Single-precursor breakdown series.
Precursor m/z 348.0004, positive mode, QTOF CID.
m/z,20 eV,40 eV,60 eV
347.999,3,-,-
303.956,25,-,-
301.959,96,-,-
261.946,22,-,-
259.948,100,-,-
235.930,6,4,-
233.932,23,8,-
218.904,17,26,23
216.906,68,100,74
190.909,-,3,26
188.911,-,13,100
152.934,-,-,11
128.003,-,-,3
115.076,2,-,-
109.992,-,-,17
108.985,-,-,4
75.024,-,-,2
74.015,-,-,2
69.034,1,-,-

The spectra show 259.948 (C9H8BrClNO+) as the strongest signal at low energy, with 188.911 (C6H3BrCl+) taking its place at high energy.
{"adduct": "[M+H]+", "formula": "C13H15BrClNO3", "smiles": "c1(C(=O)NC(C)CC(=O)OCC)cccc(Br)c1Cl"}
